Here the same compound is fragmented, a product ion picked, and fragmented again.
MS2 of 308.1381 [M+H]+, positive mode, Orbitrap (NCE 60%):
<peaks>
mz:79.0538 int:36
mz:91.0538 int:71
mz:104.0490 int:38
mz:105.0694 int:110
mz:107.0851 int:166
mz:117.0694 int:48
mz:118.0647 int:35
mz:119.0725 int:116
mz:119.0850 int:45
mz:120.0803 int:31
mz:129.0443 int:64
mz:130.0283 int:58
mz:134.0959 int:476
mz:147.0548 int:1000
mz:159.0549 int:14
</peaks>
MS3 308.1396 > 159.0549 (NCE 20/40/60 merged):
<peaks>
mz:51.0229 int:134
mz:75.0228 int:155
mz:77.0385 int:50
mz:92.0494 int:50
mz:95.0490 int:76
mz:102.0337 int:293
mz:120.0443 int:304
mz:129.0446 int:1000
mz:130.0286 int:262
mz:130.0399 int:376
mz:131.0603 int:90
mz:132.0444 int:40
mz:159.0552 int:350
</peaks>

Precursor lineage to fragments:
C18H18N3O2+ -(C9H11NO)-> C9H7N2O+
Neutral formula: C18H17N3O2. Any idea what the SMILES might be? Cc1ccc(C)c(NC(=O)Cn2cnc3ccccc3c2=O)c1.
